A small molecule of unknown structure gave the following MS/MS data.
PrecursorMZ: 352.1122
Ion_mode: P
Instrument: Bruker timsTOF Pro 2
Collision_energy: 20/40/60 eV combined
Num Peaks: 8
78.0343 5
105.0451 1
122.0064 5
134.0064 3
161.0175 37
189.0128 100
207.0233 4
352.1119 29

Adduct [M+H]+ -> M = 352.1122 - 1.0073 = 351.1049 Da
My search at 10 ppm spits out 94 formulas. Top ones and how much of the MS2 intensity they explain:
C16H18FN3O3S -1.0 ppm, 100%
C10H19FN7O2PS +1.9 ppm, 100%
C13H16F3N3O5 +2.0 ppm, 97%
C19H17N3O2S +2.2 ppm, 100%
C11H13N9O5 +2.7 ppm, 95%
Result: C19H17N3O2S (+2.2 ppm, RDBE 13). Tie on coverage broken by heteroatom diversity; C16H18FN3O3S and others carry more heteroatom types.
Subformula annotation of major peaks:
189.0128 C9H5N2OS+, loss of C10H13NO
161.0175 C8H5N2S+, loss of C11H13NO2
78.0343 C5H4N+, loss of C14H14N2O2S
Annotated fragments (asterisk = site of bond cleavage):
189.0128 *C(=O)c1csc(-c2ccccn2)n1
161.0175 *c1csc(-c2ccccn2)n1
78.0343 *c1ccccn1
Everything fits Cc1ccc2c(c1)N(C(=O)c1csc(-c3ccccn3)n1)CC(C)O2, a C19H17N3O2S molecule.
Heads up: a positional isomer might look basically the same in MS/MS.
